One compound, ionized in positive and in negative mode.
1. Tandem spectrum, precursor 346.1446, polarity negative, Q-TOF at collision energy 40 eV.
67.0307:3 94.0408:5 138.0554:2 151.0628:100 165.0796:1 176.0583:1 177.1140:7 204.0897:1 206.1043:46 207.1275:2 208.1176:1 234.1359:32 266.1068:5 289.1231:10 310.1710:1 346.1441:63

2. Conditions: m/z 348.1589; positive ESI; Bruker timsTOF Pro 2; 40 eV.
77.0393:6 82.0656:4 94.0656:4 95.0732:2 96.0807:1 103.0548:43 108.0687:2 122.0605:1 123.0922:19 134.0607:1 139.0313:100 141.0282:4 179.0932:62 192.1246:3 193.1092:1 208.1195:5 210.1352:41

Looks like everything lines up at 347.1519 from 346.1446 as [M-H]-; 347.1516 from 348.1589 as [M+H]+ neutral.
- What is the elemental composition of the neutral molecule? C17H22ClN5O
- Identify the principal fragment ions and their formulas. from the [M-H]- precursor, 289.1231 C15H18ClN4-, 234.1359 C11H16N5O-, 206.1043 C9H12N5O-, 177.1140 C9H13N4-, 151.0628 C6H7N4O-
- SMILES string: CNC(=O)c1nc(C2CCN(C(C)c3ccccc3Cl)CC2)n[nH]1
- Proper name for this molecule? 3-{1-[1-(2-chlorophenyl)ethyl]piperidin-4-yl}-N-methyl-1H-1,2,4-triazole-5-carboxamide
